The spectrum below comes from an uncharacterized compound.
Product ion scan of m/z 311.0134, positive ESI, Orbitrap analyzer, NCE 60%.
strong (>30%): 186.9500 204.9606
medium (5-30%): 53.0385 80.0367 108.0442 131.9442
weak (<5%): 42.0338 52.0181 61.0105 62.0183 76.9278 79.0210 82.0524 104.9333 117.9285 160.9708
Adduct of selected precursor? [M+H]+. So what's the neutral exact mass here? 310.0065. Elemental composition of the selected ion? C11H12BrN4O2+. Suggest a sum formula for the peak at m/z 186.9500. C5H4BrN2O+. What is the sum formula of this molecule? C11H11BrN4O2. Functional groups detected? amide, furan, pyrazole, aryl bromide. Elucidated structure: Cc1ccc(C=NNC(=O)c2c(Br)cnn2C)o1.
